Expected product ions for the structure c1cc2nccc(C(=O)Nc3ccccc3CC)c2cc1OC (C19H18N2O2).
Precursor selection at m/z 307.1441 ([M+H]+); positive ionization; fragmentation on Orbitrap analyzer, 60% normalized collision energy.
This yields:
m/e          rel_int [%]  Ion
--------------------------------------
117.0570     7            C8H7N+
158.0600     11           C10H8NO+
159.0677     100          C10H9NO+
160.0752     7            C10H10NO+
161.0469     6
176.0706     9
263.1186     5            C17H15N2O+
273.1030     5            C18H13N2O+
